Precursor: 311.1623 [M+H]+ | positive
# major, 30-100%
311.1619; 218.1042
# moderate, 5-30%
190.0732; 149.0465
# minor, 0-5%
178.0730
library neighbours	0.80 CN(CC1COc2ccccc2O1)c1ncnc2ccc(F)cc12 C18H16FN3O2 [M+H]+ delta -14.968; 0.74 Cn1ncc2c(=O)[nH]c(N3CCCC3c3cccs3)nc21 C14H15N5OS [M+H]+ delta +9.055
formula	C16H18N6O
smiles	Cn1ncc2c(=O)[nH]c(N3CCC(Nc4ccccc4)C3)nc21
name	1-methyl-6-[3-(phenylamino)pyrrolidin-1-yl]-1H,4H,5H-pyrazolo[3,4-d]pyrimidin-4-one
instrument	Bruker timsTOF Pro 2
collision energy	20 eV
ccs	175.4
